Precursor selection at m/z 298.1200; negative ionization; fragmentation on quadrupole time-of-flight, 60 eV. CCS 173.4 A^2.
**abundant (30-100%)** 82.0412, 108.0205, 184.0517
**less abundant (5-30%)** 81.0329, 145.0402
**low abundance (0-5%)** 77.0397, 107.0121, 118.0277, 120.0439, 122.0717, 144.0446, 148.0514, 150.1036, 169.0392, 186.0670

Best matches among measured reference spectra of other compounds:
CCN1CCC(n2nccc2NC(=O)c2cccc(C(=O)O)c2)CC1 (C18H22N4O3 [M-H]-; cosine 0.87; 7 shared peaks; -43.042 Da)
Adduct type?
[M-H]-
Give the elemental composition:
C16H17N3O3
Elemental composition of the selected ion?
C16H16N3O3-
Resolved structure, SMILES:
O=C(O)c1cccc(C(=O)Nc2ccnn2CC2CCC2)c1
